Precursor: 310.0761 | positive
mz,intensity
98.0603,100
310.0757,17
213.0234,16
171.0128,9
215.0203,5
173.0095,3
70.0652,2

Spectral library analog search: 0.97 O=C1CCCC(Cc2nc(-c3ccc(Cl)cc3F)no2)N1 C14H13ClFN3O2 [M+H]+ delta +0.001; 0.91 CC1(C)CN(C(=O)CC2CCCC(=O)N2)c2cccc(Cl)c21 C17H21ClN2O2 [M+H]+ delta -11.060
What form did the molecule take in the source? [M+H]+
Anyone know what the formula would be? C14H13ClFN3O2
Annotate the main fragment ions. 213.0234 C9H7ClFN2O+; 171.0128 C7H5ClFN2+; 98.0603 C5H8NO+
Translate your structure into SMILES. O=C1CCCC(Cc2nc(-c3cccc(Cl)c3F)no2)N1
Instrument: Bruker timsTOF Pro 2
CE: 20 eV
CCS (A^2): 168.4
